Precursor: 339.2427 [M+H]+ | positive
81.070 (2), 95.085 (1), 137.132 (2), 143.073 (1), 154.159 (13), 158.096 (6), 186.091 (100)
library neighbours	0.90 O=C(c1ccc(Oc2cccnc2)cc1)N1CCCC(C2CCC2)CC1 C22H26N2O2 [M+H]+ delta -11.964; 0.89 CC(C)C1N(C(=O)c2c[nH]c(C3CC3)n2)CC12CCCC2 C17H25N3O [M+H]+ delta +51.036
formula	C22H30N2O
class	Organoheterocyclic compounds / Quinolines and derivatives
smiles	Cc1[nH]c2c(C)cccc2c(=O)c1CN1CC2(C)CC1CC(C)(C)C2
name	2,8-dimethyl-3-[(1,3,3-trimethyl-6-azabicyclo[3.2.1]oct-6-yl)methyl]-4-quinolinol
instrument	Orbitrap ID-X
collision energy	NCE 60%
